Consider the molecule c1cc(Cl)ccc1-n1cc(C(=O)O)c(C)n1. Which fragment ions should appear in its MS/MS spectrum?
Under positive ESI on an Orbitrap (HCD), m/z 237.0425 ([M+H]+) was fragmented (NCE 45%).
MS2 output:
#Ion m/z	Relative intensity	Ion
117.057	100
193.053	59	C10H10ClN2+
219.032	41	C11H8ClN2O+
125.015	41	C7H6Cl+
42.034	39
131.073	29
178.005	28
152.026	28
150.010	20
158.084	20	C10H10N2+
132.068	17
109.040	16	C5H5N2O+
130.065	14
237.042	13	C11H10ClN2O2+
139.006	12
153.021	11
72.044	11
129.010	11
56.049	10
